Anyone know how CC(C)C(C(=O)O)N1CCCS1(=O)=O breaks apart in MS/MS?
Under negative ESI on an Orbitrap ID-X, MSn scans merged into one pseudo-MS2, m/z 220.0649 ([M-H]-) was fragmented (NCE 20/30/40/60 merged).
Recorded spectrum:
63.962 : 100.0% / 64.970 : 22.0% / 91.981 : 14.2% / 120.012 : 11.7% / 176.074 : 30.5% / 220.064 : 47.8%
